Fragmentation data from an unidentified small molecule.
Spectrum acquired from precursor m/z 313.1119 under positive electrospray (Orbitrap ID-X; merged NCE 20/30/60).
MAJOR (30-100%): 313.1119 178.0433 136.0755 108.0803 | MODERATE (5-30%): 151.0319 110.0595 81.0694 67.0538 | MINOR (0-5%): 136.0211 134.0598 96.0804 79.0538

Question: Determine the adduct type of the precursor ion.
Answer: [M+H]+
Question: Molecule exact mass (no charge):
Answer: 312.1045
Question: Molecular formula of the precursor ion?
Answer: C16H17N4OS+
Question: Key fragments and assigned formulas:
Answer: 178.0433 C8H8N3S+, 136.0755 C8H10NO+, 134.0598 C8H8NO+, 108.0803 C7H10N+, 79.0538 C6H7+
Question: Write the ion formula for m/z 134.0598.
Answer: C8H8NO+
Question: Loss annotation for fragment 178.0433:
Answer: C8H9NO
Question: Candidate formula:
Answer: C16H16N4OS
Question: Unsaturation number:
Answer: 11
Question: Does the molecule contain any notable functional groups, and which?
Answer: amide; pyridine; thiazole
Question: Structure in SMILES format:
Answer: c1ccc(-c2csc(NC(=O)Cn3c(C)ccc3C)n2)nc1
